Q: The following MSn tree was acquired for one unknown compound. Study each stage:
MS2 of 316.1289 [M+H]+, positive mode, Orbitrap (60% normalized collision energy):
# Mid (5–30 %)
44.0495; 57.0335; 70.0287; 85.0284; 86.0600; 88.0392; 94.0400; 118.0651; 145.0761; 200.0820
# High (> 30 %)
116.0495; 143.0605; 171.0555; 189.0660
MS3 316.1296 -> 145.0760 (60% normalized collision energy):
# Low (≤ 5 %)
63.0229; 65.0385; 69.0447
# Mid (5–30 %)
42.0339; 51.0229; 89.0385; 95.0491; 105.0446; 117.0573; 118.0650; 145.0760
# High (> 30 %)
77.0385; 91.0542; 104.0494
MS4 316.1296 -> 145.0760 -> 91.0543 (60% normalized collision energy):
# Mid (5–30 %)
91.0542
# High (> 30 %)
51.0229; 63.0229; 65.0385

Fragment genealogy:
C16H18N3O4+ -(C7H9NO4)-> C9H9N2+ -(C2H2N2)-> C7H7+
Q: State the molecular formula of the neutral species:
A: C16H17N3O4
Q: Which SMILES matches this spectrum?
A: c1ccccc1-n1cncc1C(=O)N1CCOC(CC(=O)O)C1
